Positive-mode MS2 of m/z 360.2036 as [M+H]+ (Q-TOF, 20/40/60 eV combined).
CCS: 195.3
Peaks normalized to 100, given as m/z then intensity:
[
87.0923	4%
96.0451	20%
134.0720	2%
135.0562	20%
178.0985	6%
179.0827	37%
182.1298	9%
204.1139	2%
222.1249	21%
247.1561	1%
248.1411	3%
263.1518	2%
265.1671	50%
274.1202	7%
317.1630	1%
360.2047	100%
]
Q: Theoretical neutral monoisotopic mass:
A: 359.1957
Q: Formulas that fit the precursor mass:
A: C18H25N5O3 (+1.6 ppm), C15H29ClF3N3O (+3.3 ppm), C18H28ClF2N3 (+6.5 ppm), C12H30ClN5O5 (+7.7 ppm); 40 CHNOPSFCl formulas within 10 ppm
Q: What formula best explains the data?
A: C18H25N5O3
Q: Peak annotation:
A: 265.1671 C13H21N4O2+, 222.1249 C11H16N3O2+, 182.1298 C9H16N3O+, 179.0827 C9H11N2O2+, 178.0985 C9H12N3O+, 135.0562 C7H7N2O+, 96.0451 C5H6NO+, 87.0923 C4H11N2+
Q: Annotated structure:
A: Cc1ocnc1CN1CCN(C(=O)c2n[nH]c3c2CC(C)OC3C)CC1
